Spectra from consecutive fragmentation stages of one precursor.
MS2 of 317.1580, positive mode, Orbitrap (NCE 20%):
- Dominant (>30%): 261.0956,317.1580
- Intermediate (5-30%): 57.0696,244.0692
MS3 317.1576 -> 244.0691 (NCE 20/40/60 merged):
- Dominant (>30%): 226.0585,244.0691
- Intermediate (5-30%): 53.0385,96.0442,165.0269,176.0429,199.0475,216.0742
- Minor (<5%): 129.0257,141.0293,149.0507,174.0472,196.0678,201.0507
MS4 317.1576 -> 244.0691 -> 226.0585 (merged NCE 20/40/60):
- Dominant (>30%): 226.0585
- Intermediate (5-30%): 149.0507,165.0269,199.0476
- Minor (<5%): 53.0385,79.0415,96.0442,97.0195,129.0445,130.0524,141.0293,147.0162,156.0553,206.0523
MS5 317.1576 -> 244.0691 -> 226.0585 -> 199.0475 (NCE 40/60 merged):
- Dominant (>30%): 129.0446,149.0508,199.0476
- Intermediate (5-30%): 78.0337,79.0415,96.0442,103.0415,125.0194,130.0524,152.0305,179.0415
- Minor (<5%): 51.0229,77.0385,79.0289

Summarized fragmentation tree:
C14H20F3N4O+ -(C4H11N)-> C10H9F3N3O+ -(H2O)-> C10H7F3N3+ -(CHN)-> C9H6F3N2+
- Precursor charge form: [M+H]+
- What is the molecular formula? C14H19F3N4O
- Enter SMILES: CC(C)(C)NC(=O)C1CCN(c2nccc(C(F)(F)F)n2)C1
